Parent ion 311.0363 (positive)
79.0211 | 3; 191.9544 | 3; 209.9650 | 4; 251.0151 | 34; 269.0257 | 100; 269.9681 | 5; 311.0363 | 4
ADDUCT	[M+H]+
CANDIDATE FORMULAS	C10H4F6N4O (+0.3 ppm), C12H11ClN4O2S (-0.3 ppm), C6H11F4N4O2PS (+4.4 ppm); 46 CHNOPSFCl formulas within 5 ppm
FORMULA	C12H11ClN4O2S
FRAGMENTS	269.0257 C10H10ClN4OS+; 251.0151 C10H8ClN4S+
SMILES	CSc1nc(=O)c(-c2cc(Cl)ccc2NC(C)=O)n[nH]1
INSTRUMENT	Orbitrap ID-X
COLLISION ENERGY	NCE 15
